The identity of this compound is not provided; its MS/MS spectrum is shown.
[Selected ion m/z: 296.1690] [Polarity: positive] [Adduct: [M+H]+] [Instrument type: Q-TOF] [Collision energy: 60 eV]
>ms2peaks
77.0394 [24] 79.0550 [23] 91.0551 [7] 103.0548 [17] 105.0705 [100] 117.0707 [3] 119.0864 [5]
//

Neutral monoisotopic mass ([M+H]+): 296.1690 - 1.0073 = 295.1617 Da
Accurate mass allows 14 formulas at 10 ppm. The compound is C16H25NO2S (+3.8 ppm, 5 rings plus double bonds).
Proposed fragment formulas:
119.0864 C9H11+, loss of C7H15NO2S
91.0551 C7H7+, loss of C9H19NO2S
79.0550 C6H7+, loss of C10H19NO2S
77.0394 C6H5+, loss of C10H21NO2S; phenyl
The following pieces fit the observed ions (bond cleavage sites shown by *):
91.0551 *c1cccc(C)c1
79.0550 *c1cccc(*)c1
77.0394 *c1cccc(*)c1
Taken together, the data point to 3-{[2-methyl-2-(3-methylphenyl)propyl]amino}-1lambda6-thiane-1,1-dione (C16H25NO2S; Cc1cccc(C(C)(C)CNC2CCCS(=O)(=O)C2)c1).
